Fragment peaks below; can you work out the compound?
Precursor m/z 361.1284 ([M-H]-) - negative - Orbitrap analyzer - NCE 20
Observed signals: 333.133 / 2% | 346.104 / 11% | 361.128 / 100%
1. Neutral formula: C19H22O7
2. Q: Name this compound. CU-CPT22
3. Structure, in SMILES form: CCCCCCOC(=O)c1cc(=O)c(O)c2c(O)c(O)c(OC)cc2c1
